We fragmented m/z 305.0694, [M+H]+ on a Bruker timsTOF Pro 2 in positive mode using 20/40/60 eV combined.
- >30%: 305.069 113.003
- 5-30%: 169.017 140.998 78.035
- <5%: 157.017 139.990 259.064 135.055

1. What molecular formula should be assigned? C15H13ClN2O3
2. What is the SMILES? c1(C(=O)NCC(C(=O)O)c2ccccc2)ccncc1Cl
3. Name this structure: 3-[(3-chloropyridin-4-yl)formamido]-2-phenylpropanoic acid
